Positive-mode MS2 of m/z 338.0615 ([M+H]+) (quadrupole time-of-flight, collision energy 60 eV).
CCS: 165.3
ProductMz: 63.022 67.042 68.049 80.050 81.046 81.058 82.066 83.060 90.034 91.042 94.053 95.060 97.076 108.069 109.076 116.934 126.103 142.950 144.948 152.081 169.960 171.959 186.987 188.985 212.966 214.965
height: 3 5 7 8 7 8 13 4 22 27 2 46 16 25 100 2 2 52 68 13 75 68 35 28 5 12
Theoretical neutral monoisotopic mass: 337.0538. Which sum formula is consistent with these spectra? C13H16BrN5O. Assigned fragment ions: 186.987 C6H8BrN2+, 169.960 C6H5BrN+, 109.076 C6H9N2+, 108.069 C6H8N2+, 97.076 C5H9N2+, 95.060 C5H7N2+, 91.042 C6H5N+, 90.034 C6H4N+. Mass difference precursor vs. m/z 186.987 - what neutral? C7H9N3O. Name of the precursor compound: 1-(5-bromo-6-methylpyridin-2-yl)-3-[2-(1-methyl-1H-pyrazol-5-yl)ethyl]urea. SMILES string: Cc1nc(NC(=O)NCCc2ccnn2C)ccc1Br.
